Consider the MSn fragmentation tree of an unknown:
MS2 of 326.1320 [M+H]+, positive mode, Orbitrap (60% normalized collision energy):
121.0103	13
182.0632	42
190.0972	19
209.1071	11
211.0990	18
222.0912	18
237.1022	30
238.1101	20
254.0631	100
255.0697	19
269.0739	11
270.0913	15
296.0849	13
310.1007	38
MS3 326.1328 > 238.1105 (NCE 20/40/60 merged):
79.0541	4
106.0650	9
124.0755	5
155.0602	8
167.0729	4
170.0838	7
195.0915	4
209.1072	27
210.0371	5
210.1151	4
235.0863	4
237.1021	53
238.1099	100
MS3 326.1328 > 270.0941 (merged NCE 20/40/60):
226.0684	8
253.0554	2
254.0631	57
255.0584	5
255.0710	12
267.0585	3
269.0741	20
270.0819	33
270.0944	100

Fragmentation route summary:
C18H20N3OS+ -(C2H4N2)-> C16H16NOS+
{"formula": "C18H19N3OS", "smiles": "CNc1nc(-c2ccccc2)c(-c2ncc(C)c(OC)c2C)s1"}
